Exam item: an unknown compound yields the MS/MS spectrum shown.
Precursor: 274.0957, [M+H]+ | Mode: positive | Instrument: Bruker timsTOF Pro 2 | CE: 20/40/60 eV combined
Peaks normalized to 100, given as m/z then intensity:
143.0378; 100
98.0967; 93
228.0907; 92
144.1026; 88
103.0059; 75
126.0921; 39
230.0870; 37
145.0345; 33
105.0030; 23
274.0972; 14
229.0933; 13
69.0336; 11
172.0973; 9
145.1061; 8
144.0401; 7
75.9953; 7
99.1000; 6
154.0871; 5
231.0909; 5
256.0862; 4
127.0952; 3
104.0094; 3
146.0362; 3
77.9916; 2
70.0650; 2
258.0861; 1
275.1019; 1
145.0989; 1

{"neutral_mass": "273.0880", "precursor_ion": "C11H17ClN3O3+", "formula": "C11H16ClN3O3", "name": "2-[2-(4-chloro-1H-pyrazol-1-yl)-2-methylpropanamido]butanoic acid", "smiles": "CCC(NC(=O)C(C)(C)n1cc(Cl)cn1)C(=O)O"}
